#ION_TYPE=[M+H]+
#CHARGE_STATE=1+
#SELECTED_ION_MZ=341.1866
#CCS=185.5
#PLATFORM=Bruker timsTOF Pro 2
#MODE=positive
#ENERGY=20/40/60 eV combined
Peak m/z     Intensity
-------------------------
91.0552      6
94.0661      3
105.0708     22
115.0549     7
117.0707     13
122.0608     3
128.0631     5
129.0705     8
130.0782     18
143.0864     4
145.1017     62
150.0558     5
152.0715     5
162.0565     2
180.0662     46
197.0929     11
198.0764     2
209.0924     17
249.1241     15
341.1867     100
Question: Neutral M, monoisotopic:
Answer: 340.1787
Question: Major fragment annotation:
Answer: 209.0924 C10H13N2O3+, 180.0662 C9H10NO3+, 145.1017 C11H13+, 130.0782 C10H10+, 105.0708 C8H9+
Question: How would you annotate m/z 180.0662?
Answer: C9H10NO3+
Question: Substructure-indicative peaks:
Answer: 91.0552 = benzyl/tropylium
Question: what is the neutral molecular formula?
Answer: C20H24N2O3
Question: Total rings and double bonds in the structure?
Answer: 10
Question: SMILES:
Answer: N1(C(=O)c2coc(C3CCOCC3)n2)CCCC1c1ccccc1C
